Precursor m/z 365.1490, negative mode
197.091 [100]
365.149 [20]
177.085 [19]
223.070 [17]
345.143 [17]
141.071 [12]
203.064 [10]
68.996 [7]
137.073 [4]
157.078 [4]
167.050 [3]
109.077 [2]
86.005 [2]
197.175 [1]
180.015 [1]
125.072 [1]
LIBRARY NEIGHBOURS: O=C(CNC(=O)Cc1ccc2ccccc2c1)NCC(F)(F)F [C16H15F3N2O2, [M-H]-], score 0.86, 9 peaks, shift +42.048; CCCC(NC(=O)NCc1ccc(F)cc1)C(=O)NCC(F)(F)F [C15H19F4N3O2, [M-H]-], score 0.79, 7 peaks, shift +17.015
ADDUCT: [M-H]-
FORMULA: C19H21F3N2O2
FRAGMENTS: 223.070 C8H10F3N2O2-, 197.091 C7H12F3N2O-, 177.085 C7H11F2N2O-
RDBE: 9
GROUPS: amide; benzene ring; trifluoromethyl
SMILES: CC(C)C(NC(=O)Cc1cccc2ccccc12)C(=O)NCC(F)(F)F
INSTRUMENT: Bruker timsTOF Pro 2
COLLISION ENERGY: 20/40/60 eV combined
CCS: 183.5
